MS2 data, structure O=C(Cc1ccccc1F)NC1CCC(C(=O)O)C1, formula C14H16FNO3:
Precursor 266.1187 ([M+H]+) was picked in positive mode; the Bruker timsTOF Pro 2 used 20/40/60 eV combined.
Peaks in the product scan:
strong (>30%): 109.0456 112.0765
medium (5-30%): 83.0295 130.0870 266.1189
weak (<5%): 67.0547 69.0703 84.0448 154.0675 220.1142
Collision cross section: 156.9
